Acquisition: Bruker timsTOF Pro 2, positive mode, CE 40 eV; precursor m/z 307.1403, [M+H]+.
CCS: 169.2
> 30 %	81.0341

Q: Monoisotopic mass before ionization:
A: 306.1328
Q: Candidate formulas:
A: C14H18N4O4 (+0.7 ppm), C14H26O3S2 (+2.2 ppm), C15H14N8 (-3.7 ppm), C15H19FN4S (+5.2 ppm), C13H23ClN2O4 (-5.3 ppm); 28 CHNOPSFCl formulas within 10 ppm
Q: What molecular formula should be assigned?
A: C14H18N4O4
Q: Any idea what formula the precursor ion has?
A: C14H19N4O4+
Q: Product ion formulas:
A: 81.0341 C5H5O+
Q: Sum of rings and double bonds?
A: 8
Q: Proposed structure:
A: c1cocc1CN(CC)C(=O)c1cn(C2COCC2O)nn1
